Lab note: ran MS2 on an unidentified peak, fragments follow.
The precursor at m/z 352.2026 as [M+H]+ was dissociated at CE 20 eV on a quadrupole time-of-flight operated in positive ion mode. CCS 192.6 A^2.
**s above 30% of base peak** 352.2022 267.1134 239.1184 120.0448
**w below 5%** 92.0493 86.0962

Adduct [M+H]+ -> M = 352.2026 - 1.0073 = 351.1953 Da
Formula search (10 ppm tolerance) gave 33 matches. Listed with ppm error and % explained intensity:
C21H25N3O2 +1.8 ppm, 100%
C19H30NO3P -2.9 ppm, 100%
C16H26ClN7 +4.3 ppm, 100%
C17H21N9 +9.5 ppm, 100%
Tie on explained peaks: C21H25N3O2 vs C17H21N9. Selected C21H25N3O2 at +1.8 ppm, RDBE 11.
Which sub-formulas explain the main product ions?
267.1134 C16H15N2O2+, loss of piperidine (C5H11N)
239.1184 C15H15N2O+, loss of C6H11NO
120.0448 C7H6NO+, loss of C14H20N2O
Substructures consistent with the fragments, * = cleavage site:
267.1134 *C(=O)CN(C(=O)c1ccc(C)nc1)c1ccc(C)cc1
239.1184 *CN(C(=O)c1ccc(C)nc1)c1ccc(C)cc1
120.0448 *C(=O)c1ccc(C)nc1
On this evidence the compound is 6-methyl-N-(4-methylphenyl)-N-[2-oxo-2-(piperidin-1-yl)ethyl]pyridine-3-carboxamide (C21H25N3O2), SMILES Cc1ccc(N(CC(=O)N2CCCCC2)C(=O)c2ccc(C)nc2)cc1.
